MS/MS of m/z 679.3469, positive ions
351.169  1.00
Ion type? [2M+Na]+. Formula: C19H24N2O3. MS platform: Bruker timsTOF Pro 2. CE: 60 eV. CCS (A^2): 271.1.
